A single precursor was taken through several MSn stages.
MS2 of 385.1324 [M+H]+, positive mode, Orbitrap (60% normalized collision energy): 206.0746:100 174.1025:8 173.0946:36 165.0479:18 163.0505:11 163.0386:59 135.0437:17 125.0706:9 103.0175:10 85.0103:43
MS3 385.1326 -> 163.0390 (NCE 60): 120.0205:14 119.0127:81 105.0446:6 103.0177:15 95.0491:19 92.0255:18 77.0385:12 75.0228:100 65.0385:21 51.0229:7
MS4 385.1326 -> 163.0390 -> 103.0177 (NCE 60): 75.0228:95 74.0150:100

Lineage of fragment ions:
C19H21N4O3S+ -(C10H14N4S)-> C9H7O3+ -(C2H4O2)-> C7H3O+
Neutral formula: C19H20N4O3S. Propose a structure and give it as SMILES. COC(=O)c1ccc(C(=O)NCCc2csc(-n3nc(C)cc3C)n2)cc1.
